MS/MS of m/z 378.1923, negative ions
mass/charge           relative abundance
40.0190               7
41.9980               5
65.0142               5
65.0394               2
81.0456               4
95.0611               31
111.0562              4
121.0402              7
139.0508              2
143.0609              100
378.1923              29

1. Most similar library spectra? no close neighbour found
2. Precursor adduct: [M-H]-
3. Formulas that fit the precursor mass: C16H25F4N5O (+0.1 ppm), C14H30FN7S2 (+2.0 ppm), C21H25N5O2 (-3.3 ppm); 23 CHNOPSFCl formulas within 5 ppm
4. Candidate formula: C21H25N5O2
5. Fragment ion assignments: 143.0609 C9H7N2-, 121.0402 C6H5N2O-, 95.0611 C5H7N2-, 41.9980 CNO-, 40.0190 C2H2N-
6. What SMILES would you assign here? Cc1cc(CC(=O)NC2CC(Cn3ccnc3-c3ccccc3)CC2O)n[nH]1
7. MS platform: Orbitrap ID-X, MSn scans merged into one pseudo-MS2
8. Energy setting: stepped or merged NCE 20/30/40/60
